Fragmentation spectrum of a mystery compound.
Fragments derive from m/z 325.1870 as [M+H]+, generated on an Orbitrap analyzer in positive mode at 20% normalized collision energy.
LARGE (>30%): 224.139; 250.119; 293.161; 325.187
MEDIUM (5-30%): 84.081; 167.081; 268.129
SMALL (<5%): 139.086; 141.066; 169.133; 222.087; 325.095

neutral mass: 324.1798
precursor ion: C15H25N4O4+
fragments: 293.161 C14H21N4O3+; 268.129 C12H18N3O4+; 250.119 C12H16N3O3+; 224.139 C11H18N3O2+; 167.081 C8H11N2O2+; 141.066 C6H9N2O2+; 84.081 C5H10N+
neutral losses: CH4O (methanol) to 293.161
diagnostic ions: 84.081 = tetrahydropyridinium (piperidine type)
formula: C15H24N4O4
rdbe: 6
groups: imide, methoxy, urea, piperidine
smiles: COCCNC(=O)N1CCC(N2CC(=O)N(C3CC3)C2=O)CC1
name: 4-(3-cyclopropyl-2,4-dioxoimidazolidin-1-yl)-N-(2-methoxyethyl)piperidine-1-carboxamide
